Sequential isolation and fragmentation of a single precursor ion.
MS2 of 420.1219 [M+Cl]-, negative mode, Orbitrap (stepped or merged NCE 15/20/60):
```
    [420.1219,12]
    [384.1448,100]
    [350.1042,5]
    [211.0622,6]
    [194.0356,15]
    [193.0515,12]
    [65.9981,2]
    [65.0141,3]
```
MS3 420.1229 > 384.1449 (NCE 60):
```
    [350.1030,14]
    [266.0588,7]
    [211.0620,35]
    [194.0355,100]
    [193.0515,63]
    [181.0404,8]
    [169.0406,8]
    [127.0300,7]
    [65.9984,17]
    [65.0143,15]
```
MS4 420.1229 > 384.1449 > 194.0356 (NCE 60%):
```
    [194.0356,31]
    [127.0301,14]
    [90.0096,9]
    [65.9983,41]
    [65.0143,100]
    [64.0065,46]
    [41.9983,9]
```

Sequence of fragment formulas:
C22H19ClN5O2- -(ClH)-> C22H18N5O2- -(C11H14N2O)-> C11H4N3O-
{"formula": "C22H19N5O2", "smiles": "C1CC1NC(=O)c1ccc(C)c(-n2ncc(C(=O)c3cccc(C#N)c3)c2N)c1", "name": "Acumapimod"}
